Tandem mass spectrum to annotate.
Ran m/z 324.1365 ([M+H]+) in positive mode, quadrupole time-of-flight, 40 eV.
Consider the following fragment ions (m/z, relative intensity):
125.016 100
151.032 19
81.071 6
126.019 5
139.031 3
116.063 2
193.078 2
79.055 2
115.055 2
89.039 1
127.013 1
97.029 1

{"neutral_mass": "323.1288", "precursor_ion": "C17H23ClNO3+", "fragments": "151.032 C9H8Cl+, 139.031 C8H8Cl+, 125.016 C7H6Cl+, 81.071 C6H9+", "diagnostic_ions": "125.016 = chlorobenzyl", "formula": "C17H22ClNO3", "rdbe": "7", "groups": "amide; alcohol; benzene ring; aryl chloride", "smiles": "O=C(NC1CCCC(c2cccc(Cl)c2)C1)C1(O)CCOC1"}
